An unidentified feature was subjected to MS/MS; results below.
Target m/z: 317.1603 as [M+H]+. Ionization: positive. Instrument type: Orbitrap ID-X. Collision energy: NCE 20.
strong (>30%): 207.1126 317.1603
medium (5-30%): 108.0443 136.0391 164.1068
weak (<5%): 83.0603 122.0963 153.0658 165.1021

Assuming [M+H]+, what neutral mass results? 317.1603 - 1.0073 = 316.1530 Da.
5 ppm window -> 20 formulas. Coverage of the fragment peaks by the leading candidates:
C11H21ClN8O +1.1 ppm, 100%
C10H21N8O2P +1.6 ppm, 100%
C16H20N4O3 -1.6 ppm, 100%
Tied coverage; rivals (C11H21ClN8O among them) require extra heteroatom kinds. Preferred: C16H20N4O3, -1.6 ppm, RDBE 9.
Fragment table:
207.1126 C11H15N2O2+, loss of C5H6N2O
165.1021 C9H13N2O+, loss of C7H8N2O2
136.0391 C7H6NO2+, loss of C9H15N3O
108.0443 C6H6NO+, loss of C10H15N3O2
Bond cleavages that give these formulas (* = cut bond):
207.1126 *C(NC(=O)c1cccc(=O)n1C)C(C)C
165.1021 *C(c1nc(C2CC2)no1)C(C)C
136.0391 *C(=O)c1cccc(=O)n1C
108.0443 *c1cccc(=O)n1C
Match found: C16H20N4O3 / CC(C)C(NC(=O)c1cccc(=O)n1C)c1nc(C2CC2)no1
